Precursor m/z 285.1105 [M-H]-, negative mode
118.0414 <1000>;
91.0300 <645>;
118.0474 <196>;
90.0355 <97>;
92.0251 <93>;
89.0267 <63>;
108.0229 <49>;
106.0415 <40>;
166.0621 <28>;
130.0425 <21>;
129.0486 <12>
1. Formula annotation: C13H14N6O2
2. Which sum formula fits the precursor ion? C13H13N6O2-
3. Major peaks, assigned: 118.0414 C6H4N3-, 106.0415 C5H4N3-, 92.0251 C4H2N3-, 91.0300 C5H3N2-
4. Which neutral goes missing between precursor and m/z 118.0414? C7H9N3O2
5. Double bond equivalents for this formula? 10
6. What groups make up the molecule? amide, methoxy, pyridine, pyrazole
7. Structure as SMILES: COCCn1ccc(NC(=O)c2ccc3nncn3c2)n1
8. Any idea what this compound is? N-[1-(2-methoxyethyl)-1H-pyrazol-3-yl]-[1,2,4]triazolo[4,3-a]pyridine-6-carboxamide
9. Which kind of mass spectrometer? Bruker timsTOF Pro 2
10. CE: 60 eV
11. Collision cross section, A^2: 173.3
